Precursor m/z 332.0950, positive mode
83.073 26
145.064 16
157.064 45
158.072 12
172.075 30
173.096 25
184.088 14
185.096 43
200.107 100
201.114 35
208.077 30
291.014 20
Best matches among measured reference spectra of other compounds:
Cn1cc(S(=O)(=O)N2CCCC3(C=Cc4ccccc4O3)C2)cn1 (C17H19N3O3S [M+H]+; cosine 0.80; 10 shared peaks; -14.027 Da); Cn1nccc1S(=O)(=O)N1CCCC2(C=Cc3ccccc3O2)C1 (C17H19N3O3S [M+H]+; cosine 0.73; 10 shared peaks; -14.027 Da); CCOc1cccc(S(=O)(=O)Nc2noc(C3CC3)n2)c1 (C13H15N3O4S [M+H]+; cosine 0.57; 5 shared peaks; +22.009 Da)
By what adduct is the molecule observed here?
[M+H]+
Theoretical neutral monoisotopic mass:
331.0878
What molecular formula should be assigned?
C17H17NO4S
2D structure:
O=S(=O)(c1ccoc1)N1CCCC2(C=Cc3ccccc3O2)C1
MS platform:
Orbitrap ID-X
Energy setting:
30% (normalized)
